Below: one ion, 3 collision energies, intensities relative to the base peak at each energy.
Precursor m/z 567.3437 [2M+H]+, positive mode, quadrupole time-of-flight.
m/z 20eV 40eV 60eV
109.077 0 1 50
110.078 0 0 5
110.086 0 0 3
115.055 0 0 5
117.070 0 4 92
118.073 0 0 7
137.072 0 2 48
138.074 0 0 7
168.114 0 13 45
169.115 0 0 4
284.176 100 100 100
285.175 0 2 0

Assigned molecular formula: C17H21N3O
Annotation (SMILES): Cc1n[nH]c(C)c1CC(=O)N(C)C1CCc2ccccc21
